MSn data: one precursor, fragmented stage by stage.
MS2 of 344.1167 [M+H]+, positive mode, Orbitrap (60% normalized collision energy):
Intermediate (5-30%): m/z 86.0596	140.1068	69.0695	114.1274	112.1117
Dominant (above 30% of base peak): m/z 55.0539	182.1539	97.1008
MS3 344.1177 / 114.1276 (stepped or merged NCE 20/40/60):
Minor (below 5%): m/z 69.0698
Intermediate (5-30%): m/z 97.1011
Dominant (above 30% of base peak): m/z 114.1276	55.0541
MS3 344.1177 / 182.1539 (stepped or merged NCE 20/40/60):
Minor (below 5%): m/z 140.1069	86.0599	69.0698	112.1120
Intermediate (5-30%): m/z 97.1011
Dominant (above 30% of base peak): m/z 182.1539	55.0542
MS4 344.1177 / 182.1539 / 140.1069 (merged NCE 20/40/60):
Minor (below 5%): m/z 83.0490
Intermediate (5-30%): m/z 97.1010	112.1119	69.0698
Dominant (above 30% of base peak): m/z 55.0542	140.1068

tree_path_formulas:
C17H24Cl2NO2+, minus C10H8Cl2O2 gives C7H16N+
C17H24Cl2NO2+, minus C6H4Cl2O gives C11H20NO+, minus C3H6 gives C8H14NO+
What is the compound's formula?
C17H23Cl2NO2
Name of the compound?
4-(2,4-dichlorophenoxy)-1-(3,5-dimethylpiperidin-1-yl)butan-1-one
Structure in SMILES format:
CC1CC(C)CN(C(=O)CCCOc2ccc(Cl)cc2Cl)C1
